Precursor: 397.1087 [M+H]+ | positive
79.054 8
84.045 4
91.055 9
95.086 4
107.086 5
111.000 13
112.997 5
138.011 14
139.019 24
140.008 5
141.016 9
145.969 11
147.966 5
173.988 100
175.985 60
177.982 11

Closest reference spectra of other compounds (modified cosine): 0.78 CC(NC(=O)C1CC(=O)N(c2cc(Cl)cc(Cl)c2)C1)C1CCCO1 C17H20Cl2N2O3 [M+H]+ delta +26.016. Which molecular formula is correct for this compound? C19H22Cl2N2O3. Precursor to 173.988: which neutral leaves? C12H17NO3. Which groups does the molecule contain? amide, lactam, benzene ring, aryl chloride. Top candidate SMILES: O=C(C1CC(=O)N(c2cc(Cl)cc(Cl)c2)C1)N1CC(C2CCOCC2)C1. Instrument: Bruker timsTOF Pro 2. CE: 60 eV. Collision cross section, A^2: 203.7.
